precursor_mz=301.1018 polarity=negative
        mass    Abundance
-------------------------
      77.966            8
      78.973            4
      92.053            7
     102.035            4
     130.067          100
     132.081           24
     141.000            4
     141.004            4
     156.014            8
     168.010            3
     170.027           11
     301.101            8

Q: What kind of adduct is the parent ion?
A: [M-H]-
Q: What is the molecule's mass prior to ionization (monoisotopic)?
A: 302.1089
Q: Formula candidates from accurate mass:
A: C16H18N2O2S (+0.6 ppm), C21H15FO (-5.4 ppm), C17H19O3P (+6.3 ppm), C7H17F2N6O3P (+7.6 ppm), C11H24FO4PS (-8.7 ppm); 49 CHNOPSFCl formulas within 10 ppm
Q: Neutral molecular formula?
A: C16H18N2O2S
Q: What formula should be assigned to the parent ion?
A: C16H17N2O2S-
Q: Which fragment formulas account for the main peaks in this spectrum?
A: 170.027 C7H8NO2S-; 156.014 C6H6NO2S-; 132.081 C9H10N-; 130.067 C9H8N-; 77.966 NO2S-
Q: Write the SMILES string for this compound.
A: Cc1ccc2c(c1)N(Cc1ccccc1S(N)(=O)=O)CC2
Q: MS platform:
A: Bruker timsTOF Pro 2
Q: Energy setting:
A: 40 eV
Q: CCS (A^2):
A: 175.3
